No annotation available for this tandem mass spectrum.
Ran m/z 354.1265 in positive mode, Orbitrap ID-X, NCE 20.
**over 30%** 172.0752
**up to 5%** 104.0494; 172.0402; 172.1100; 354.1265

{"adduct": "[M+H]+", "formula": "C19H19N3O2S", "groups": "thioether, benzene ring, pyrimidine", "smiles": "Cc1oc(-c2ccccc2)nc1CSc1nc(=O)c2c([nH]1)CCCC2"}
